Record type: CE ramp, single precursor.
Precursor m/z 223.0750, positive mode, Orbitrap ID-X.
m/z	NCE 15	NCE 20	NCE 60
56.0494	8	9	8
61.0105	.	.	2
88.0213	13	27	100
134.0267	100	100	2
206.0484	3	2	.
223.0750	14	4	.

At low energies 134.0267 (C4H8NO2S+) dominates the spectrum; 88.0213 (C3H6NS+) does so at high energies.
adduct: [M+H]+
formula: C7H14N2O4S
smiles: NC(CCSCC(N)C(=O)O)C(=O)O
name: L-cystathionine
